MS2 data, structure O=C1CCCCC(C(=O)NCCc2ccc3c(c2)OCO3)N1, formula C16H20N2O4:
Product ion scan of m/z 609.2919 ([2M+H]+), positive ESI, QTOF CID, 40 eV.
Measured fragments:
mass/charge: 305.150; 166.087; 149.060; 112.076
RA: 1.00; 0.10; 0.08; 0.03
annotation: C16H21N2O4+; C9H12NO2+; C9H9O2+; C6H10NO+
